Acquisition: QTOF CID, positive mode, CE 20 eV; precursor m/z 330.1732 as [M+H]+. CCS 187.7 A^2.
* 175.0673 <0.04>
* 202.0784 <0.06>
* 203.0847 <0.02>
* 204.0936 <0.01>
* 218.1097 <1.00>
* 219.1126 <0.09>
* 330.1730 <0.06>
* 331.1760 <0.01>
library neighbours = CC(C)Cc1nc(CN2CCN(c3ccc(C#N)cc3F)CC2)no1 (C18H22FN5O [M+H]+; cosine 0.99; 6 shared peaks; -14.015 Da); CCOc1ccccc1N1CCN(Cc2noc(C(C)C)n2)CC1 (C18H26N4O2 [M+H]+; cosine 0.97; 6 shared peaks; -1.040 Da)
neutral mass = 329.1652
formula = C17H20FN5O
fragments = 218.1097 C12H13FN3+, 202.0784 C11H9FN3+, 175.0673 C10H8FN2+
smiles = CC(C)c1nc(CN2CCN(c3ccc(C#N)cc3F)CC2)no1
